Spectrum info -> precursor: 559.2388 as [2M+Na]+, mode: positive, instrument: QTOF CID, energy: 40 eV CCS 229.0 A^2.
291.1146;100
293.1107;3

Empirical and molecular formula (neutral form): C13H20N2O2S. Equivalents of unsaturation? 5.
